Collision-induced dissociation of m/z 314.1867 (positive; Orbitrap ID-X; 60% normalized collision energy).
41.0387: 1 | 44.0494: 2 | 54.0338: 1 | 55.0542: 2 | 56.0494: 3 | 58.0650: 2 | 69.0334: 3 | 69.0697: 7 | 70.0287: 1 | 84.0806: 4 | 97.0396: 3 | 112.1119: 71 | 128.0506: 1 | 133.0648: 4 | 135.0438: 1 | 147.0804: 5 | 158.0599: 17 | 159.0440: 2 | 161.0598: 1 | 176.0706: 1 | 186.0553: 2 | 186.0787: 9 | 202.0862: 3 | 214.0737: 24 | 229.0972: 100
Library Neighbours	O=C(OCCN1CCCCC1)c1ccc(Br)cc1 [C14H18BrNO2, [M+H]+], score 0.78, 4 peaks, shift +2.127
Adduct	[M+H]+
Formula	C18H23N3O2
Diagnostic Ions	84.0806 = tetrahydropyridinium (piperidine type)
Rdbe	9
Groups	methoxy; tertiary amine; benzene ring; piperidine; pyrimidine
Smiles	COc1ccc(-c2cc(=O)n(CCN3CCCCC3)cn2)cc1
